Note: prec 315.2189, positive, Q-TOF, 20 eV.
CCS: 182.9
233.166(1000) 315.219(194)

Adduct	[M+H]+
Neutral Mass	314.2107
Candidate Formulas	C18H26N4O (+3.1 ppm), C15H30N4OS (-7.7 ppm), C11H23FN10 (+8.0 ppm); 13 CHNOPSFCl formulas within 10 ppm
Formula	C18H26N4O
Smiles	Cc1nccn1CCCC(=O)Nc1cccc(N(C)C(C)C)c1
